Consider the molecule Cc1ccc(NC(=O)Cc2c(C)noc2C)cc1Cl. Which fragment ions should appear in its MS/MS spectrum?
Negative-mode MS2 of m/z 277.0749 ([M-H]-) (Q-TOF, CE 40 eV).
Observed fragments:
- BIG PEAKS [> 30 %]: 110.061 [C6H8NO-],69.035,92.050 [C6H6N-],108.046 [C6H6NO-],140.027 [C7H7ClN-]
- MID-SIZE PEAKS [5–30 %]: 83.050,94.030 [C5H4NO-],82.029 [C4H4NO-]
CCS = 167.3
